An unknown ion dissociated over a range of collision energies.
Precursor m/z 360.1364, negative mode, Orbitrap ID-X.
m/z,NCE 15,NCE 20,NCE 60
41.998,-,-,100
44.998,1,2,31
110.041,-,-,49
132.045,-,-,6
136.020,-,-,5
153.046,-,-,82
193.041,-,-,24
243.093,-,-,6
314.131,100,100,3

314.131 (C17H17FN3O2-) rules the low-energy spectrum, and 41.998 (CNO-) rules the high-energy one.
1. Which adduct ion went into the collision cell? [M+HCOO]-
2. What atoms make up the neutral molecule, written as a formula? C17H18FN3O2
3. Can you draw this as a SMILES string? CCN(CC(=O)Nc1ccc(F)c(C(N)=O)c1)c1ccccc1
